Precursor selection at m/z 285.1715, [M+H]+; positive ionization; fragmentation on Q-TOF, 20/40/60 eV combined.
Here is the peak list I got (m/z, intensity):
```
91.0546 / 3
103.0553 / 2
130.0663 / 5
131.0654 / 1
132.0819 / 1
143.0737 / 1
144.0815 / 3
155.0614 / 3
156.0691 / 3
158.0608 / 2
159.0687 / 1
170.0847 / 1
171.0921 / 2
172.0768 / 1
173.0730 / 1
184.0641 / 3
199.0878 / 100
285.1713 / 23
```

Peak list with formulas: 199.0878 C12H11N2O+; 155.0614 C10H7N2+; 91.0546 C7H7+
What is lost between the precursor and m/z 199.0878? C4H10N2
What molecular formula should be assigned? C16H20N4O
Assigned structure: Cc1ccccc1-n1ncc(C(=O)NC2CCNC2)c1C
Proper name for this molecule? 5-methyl-1-(2-methylphenyl)-N-(pyrrolidin-3-yl)-1H-pyrazole-4-carboxamide
